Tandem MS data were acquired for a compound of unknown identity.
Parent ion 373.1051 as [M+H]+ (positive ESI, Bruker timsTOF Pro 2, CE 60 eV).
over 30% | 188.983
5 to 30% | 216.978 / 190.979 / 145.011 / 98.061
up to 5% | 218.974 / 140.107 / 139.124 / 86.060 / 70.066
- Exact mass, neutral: 372.0966
- So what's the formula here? C19H20N2O2S2
- Connectivity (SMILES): CC(CNC(=O)c1cc2sc3ccccc3c2s1)CN1CCCC1=O
